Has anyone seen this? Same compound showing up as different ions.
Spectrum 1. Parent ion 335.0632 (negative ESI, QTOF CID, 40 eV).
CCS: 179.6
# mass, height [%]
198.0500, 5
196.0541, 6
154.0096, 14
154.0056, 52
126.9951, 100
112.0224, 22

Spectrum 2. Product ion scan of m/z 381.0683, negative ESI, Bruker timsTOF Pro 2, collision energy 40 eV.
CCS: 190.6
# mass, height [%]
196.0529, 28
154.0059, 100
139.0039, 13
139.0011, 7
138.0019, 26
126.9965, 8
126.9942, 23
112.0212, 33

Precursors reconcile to 336.0705 from 335.0632 as [M-H]-; 336.0701 from 381.0683 as [M+HCOO]-.
FORMULA	C16H17ClN2O2S
FRAGMENTS	from the [M+HCOO]- precursor, 196.0529 C10H11ClNO-; 154.0059 C7H5ClNO-; 138.0019 C6H4NOS-; 126.9942 C6H4ClO-; 112.0212 C5H6NS-
SMILES	O=C(NCc1ccsc1)NC1CCCOc2cc(Cl)ccc21
